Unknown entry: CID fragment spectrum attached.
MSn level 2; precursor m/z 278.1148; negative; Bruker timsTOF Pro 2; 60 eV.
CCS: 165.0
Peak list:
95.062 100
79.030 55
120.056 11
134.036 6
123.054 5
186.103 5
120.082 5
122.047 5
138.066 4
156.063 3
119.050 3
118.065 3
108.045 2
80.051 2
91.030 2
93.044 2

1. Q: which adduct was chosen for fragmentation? [M-H]-
2. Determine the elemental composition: C13H17N3O4
3. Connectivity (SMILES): Cc1n[nH]c(C(=O)N2CC3COCC3(C(=O)O)C2)c1C
